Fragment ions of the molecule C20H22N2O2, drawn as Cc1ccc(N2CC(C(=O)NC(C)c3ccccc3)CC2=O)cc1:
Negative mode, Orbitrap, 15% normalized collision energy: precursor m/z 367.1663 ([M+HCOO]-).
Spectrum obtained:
strong (>30%): 321.160 [C20H21N2O2-] 202.086 44.998
